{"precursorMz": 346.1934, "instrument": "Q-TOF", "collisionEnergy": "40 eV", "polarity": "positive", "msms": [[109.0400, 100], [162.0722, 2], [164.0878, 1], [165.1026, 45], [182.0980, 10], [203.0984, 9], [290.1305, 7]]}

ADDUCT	[M+H]+
NEUTRAL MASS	345.1853
PRECURSOR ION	C19H25FN3O2+
FRAGMENTS	290.1305 C15H17FN3O2+; 182.0980 C10H13FNO+; 165.1026 C9H13N2O+; 109.0400 C5H5N2O+
NEUTRAL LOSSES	C4H8 (butene) to 290.1305
FORMULA	C19H24FN3O2
RDBE	9
GROUPS	amide, benzene ring, morpholine, pyrazole, aryl fluoride
SMILES	Cc1c(C(=O)N2CCOC(c3cccc(F)c3)C2)cnn1CC(C)C
